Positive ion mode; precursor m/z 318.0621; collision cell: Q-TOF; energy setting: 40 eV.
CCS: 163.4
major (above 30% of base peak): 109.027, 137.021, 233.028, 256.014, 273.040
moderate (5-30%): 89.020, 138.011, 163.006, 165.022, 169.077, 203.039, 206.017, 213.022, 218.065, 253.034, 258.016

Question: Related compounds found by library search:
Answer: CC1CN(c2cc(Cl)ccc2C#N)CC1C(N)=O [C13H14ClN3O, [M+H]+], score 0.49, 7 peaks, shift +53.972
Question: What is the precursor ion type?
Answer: [M+H]+
Question: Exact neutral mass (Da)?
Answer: 317.0543
Question: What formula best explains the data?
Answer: C13H11ClF3N3O
Question: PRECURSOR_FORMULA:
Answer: C13H12ClF3N3O+
Question: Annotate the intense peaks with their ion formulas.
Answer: 273.040 C12H9ClF3N2+; 256.014 C12H6ClF3N+; 233.028 C12H7ClFN2+
Question: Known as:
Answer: (3S,4S)-1-(5-chloro-2-cyanophenyl)-4-(trifluoromethyl)pyrrolidine-3-carboxamide
Question: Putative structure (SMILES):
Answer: N#Cc1ccc(Cl)cc1N1CC(C(N)=O)C(C(F)(F)F)C1
